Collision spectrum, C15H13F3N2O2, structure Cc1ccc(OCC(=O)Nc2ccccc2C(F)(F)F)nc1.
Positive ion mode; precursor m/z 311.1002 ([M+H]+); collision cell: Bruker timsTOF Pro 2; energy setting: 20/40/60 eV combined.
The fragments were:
strong (>30%): 150.056 [C8H8NO2+] 122.060 [C7H8NO+] 94.066 [C6H8N+]
medium (5-30%): 92.050 78.034 [C5H4N+]
weak (<5%): 65.039
